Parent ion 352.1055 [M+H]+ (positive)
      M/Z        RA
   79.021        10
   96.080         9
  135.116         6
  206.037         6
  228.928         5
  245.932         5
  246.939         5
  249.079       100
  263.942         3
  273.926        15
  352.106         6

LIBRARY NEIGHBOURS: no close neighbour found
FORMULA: C16H18ClN3O4
PRECURSOR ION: C16H19ClN3O4+
INSTRUMENT: Orbitrap ID-X
COLLISION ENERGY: 30% (normalized)
